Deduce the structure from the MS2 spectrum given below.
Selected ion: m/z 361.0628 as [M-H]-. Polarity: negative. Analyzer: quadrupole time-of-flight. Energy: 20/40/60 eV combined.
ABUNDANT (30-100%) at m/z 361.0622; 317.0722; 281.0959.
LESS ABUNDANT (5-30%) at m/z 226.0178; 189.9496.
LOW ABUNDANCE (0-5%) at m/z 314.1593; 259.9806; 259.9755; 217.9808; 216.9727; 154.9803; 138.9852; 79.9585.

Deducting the [M-H]- adduct from the precursor gives 361.0628 + 1.0073 = 362.0701 Da.
Mass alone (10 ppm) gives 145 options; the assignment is C14H19ClN2O5S, error -0.7 ppm, RDBE 6.
Identify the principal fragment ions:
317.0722 C13H18ClN2O3S-, loss of carbon dioxide (CO2)
281.0959 C13H17N2O3S-, loss of CHClO2
226.0178 C9H8NO4S-, loss of C5H10ClNO
189.9496 C6H3ClO3S-, loss of C8H15N2O2
138.9852 C6H3O2S-, loss of C8H15ClN2O3
With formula C14H19ClN2O5S, the structure that explains the spectrum is CC(CN1CCOCC1)NS(=O)(=O)c1ccc(C(=O)O)c(Cl)c1.
Chiral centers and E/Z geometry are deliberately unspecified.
